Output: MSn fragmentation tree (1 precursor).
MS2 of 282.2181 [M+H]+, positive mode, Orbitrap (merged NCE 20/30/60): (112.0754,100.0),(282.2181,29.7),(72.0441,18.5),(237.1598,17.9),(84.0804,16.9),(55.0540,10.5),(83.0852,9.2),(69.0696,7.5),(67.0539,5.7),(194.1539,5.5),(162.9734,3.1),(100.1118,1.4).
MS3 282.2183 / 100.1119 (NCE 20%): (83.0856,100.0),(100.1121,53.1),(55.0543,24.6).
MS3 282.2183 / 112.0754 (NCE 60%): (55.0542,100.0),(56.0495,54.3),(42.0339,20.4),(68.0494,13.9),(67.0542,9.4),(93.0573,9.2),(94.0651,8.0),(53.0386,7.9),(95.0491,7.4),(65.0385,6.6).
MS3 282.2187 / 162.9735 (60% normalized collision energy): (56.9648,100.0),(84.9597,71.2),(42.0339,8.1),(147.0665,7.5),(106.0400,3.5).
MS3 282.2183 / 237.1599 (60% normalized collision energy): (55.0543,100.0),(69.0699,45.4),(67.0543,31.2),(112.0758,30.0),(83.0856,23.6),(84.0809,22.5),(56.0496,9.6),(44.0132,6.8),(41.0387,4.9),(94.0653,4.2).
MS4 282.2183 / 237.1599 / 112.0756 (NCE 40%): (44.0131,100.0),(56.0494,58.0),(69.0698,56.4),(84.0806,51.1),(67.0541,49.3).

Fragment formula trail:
C15H28N3O2+, minus C9H14N2O2 gives C6H14N+
C15H28N3O2+, minus C9H18N2O gives C6H10NO+
C15H28N3O2+, minus C2H7N gives C13H21N2O2+, minus C7H11NO gives C6H10NO+
FORMULA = C15H27N3O2
SMILES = CN(C)C(=O)N1CCC(C(=O)NC2CCCCC2)CC1
